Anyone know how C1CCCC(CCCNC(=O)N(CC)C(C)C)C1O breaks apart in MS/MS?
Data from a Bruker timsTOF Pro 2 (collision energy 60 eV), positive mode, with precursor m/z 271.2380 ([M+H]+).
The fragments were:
up to 5%	65.0385	88.1127	93.0693
5 to 30%	77.0388	72.0446	67.0546
over 30%	81.0702	79.0543
CCS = 169.5
